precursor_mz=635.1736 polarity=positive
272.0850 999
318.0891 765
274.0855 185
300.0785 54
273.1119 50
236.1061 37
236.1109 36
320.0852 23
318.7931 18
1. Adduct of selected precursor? [2M+H]+
2. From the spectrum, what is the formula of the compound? C17H16ClNO3
3. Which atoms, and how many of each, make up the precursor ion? C34H33Cl2N2O6+
4. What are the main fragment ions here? 318.0891 C17H17ClNO3+, 300.0785 C17H15ClNO2+, 272.0850 C16H15ClNO+
5. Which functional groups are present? carboxylic acid, amide, benzene ring, aryl chloride
6. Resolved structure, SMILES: Cc1cc(Cl)c(C(=O)Nc2cccc(CC(=O)O)c2)cc1C
7. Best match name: 2-[3-(2-chloro-4,5-dimethylbenzamido)phenyl]acetic acid
8. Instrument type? Bruker timsTOF Pro 2
9. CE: 40 eV
10. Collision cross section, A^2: 239.2
